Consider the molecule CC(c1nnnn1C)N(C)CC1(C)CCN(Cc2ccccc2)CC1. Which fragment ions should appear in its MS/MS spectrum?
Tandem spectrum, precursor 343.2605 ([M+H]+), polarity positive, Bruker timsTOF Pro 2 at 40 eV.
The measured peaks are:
m/e           Rel. Int. (%) label
=========================================
91.055        22            C7H7+
108.082       4             C7H10N+
109.090       22            C7H11N+
200.144       100           C14H18N+
202.160       19            C14H20N+
